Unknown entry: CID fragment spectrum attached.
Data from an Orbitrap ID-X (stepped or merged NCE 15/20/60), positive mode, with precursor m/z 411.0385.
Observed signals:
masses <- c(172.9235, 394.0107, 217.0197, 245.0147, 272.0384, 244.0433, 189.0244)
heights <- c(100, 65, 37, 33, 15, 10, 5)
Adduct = [M+H]+
Neutral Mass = 410.0300
Precursor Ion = C17H20BrN2O3S+
Fragments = 394.0107 C17H17BrNO3S+; 272.0384 C14H10NO3S+; 245.0147 C12H7NO3S+; 217.0197 C11H7NO2S+; 189.0244 C10H7NOS+; 172.9235 C5H2BrO2+
Neutral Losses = H3N (ammonia) to 394.0107
Formula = C17H19BrN2O3S
Smiles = CCCC1CCc2c(sc(NC(=O)c3ccc(Br)o3)c2C(N)=O)C1
